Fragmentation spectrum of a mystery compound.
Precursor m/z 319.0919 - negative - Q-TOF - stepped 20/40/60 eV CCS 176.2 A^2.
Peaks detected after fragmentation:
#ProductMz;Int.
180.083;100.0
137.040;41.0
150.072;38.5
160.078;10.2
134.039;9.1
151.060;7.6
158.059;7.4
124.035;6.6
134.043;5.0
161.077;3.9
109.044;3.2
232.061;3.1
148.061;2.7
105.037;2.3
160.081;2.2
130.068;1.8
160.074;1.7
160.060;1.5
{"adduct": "[M-H]-", "formula": "C16H17FN2O2S", "smiles": "O=C(NCc1cccs1)N1CCOC(c2cccc(F)c2)C1"}
